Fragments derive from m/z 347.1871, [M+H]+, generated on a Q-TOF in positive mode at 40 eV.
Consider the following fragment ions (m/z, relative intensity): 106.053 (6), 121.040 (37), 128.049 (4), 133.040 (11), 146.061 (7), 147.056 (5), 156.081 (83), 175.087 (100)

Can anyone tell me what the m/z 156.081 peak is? C11H10N+. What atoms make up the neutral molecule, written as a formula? C21H22N4O. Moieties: amide, benzene ring, pyridine. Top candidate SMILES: O=C(NCCc1ccc2ccccc2n1)c1ccc(NCC2CC2)nc1. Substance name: 6-[(cyclopropylmethyl)amino]-N-[2-(quinolin-2-yl)ethyl]pyridine-3-carboxamide.
